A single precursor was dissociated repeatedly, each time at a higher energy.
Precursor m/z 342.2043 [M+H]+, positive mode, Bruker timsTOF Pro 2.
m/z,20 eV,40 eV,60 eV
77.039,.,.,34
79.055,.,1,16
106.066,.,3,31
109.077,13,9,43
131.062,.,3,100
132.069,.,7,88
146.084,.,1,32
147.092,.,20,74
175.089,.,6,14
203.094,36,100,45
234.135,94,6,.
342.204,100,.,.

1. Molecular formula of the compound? C17H23N7O
2. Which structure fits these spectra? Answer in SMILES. Cc1nn(C)c(C)c1-c1cc(C(=O)N(C)C(C)c2cnn(C)c2)[nH]n1
